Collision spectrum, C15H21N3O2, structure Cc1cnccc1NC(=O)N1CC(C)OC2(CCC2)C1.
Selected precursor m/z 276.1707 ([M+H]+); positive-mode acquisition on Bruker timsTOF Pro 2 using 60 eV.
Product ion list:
| peak_mz | Rel. Int. | assignment |
| :--- | :--- | :--- |
| 80.0504 | 8 | C5H6N+ |
| 91.0293 | 2 | C5H3N2+ |
| 107.0610 | 11 | C6H7N2+ |
| 110.0605 | 4 | C6H8NO+ |
| 119.0248 | 9 | C6H3N2O+ |
| 134.0484 | 8 | C7H6N2O+ |
| 135.0560 | 100 | C7H7N2O+ |
CCS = 170.6
